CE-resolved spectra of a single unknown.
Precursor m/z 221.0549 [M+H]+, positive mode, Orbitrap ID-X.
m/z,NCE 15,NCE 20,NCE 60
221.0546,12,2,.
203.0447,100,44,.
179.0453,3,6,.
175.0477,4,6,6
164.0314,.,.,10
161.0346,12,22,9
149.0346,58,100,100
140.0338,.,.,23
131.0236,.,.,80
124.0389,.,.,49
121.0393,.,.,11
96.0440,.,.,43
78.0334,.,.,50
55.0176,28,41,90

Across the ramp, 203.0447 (C10H7N2O3+) is the base peak at the low end and 149.0346 (C7H5N2O2+) at the high end.
Q: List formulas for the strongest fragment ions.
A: 203.0447 C10H7N2O3+; 161.0346 C8H5N2O2+; 149.0346 C7H5N2O2+; 131.0236 C7H3N2O+; 121.0393 C6H5N2O+; 78.0334 C5H4N+; 55.0176 C3H3O+
Q: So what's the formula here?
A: C10H8N2O4
Q: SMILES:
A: O=C(O)CCN1C(=O)c2cccnc2C1=O
